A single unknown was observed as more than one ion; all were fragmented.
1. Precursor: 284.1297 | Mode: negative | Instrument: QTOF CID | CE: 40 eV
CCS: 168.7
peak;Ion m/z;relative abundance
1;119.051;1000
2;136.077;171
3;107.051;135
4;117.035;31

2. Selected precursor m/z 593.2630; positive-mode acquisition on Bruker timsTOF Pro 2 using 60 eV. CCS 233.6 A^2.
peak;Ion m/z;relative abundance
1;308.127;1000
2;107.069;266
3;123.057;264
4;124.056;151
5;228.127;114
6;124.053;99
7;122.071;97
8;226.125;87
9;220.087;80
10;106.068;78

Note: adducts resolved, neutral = 285.1370 from 284.1297 as [M-H]-; 285.1369 from 593.2630 as [2M+Na]+.
FORMULA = C17H19NO3
FRAGMENTS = from the [M-H]- precursor, 136.077 C8H10NO-, 119.051 C8H7O-, 117.035 C8H5O-, 107.051 C7H7O-
SMILES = COC(C(=O)NCCc1ccccc1O)c1ccccc1
